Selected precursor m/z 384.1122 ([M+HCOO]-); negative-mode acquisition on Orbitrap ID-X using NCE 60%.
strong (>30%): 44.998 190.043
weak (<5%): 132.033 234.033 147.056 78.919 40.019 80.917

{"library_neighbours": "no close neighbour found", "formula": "C19H18ClN3O", "smiles": "CC(NC(=O)c1cc(-c2ccc(Cl)cc2)cn1C)c1cccnc1", "name": "4-(4-CHLOROPHENYL)-1-METHYL-N-[1-(PYRIDIN-3-YL)ETHYL]-1H-PYRROLE-2-CARBOXAMIDE"}
